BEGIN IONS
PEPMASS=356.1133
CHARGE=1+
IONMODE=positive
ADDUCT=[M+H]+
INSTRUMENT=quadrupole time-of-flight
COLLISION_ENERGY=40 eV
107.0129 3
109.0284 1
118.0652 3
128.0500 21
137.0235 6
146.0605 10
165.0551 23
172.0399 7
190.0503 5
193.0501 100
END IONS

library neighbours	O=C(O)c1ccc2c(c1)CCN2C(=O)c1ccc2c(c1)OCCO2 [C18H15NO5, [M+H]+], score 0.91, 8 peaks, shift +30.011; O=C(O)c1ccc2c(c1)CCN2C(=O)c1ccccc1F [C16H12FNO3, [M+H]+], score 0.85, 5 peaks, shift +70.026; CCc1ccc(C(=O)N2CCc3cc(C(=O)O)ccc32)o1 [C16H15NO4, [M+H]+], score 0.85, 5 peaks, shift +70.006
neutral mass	355.1056
formula	C19H17NO6
groups	carboxylic acid; amide; methoxy; benzene ring
smiles	COc1cc(C(=O)N2CCc3cc(C(=O)O)ccc32)cc2c1OCCO2
